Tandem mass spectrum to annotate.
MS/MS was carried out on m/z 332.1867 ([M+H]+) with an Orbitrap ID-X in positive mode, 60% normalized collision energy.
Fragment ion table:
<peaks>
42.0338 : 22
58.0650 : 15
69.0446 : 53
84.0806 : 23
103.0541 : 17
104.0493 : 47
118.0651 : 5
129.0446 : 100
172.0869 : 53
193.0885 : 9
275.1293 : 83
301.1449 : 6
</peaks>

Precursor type [M+H]+; M(neutral) = 332.1867 - 1.0073 = 331.1794 Da.
Of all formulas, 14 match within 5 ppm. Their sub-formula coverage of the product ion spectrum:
C12H22F5N5 -0.3 ppm, 47%
C20H21N5 -0.8 ppm, 100%
C12H25N7O2S +1.1 ppm, 46%
C17H22FN5O -4.3 ppm, 81%
Fragment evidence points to C20H21N5; deviation -0.8 ppm, 13 rings plus double bonds.
Breaking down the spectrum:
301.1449 C19H17N4+, loss of methylamine (CH5N)
275.1293 C17H15N4+, loss of C3H7N
84.0806 C5H10N+, loss of C15H12N4
69.0446 C3H5N2+, loss of C17H17N3
58.0650 C3H8N+, loss of C17H14N4
42.0338 C2H4N+, loss of C18H18N4
Fragment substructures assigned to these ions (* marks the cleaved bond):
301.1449 *CCN(CC*)c1nnc(-c2ccccc2)c(-c2ccccc2)n1
84.0806 *CCN(C)CC*
Name: 3-(4-methylpiperazino)-5,6-diphenyl-1,2,4-triazine; Formula: C20H21N5; SMILES: CN1CCN(c2nnc(-c3ccccc3)c(-c3ccccc3)n2)CC1
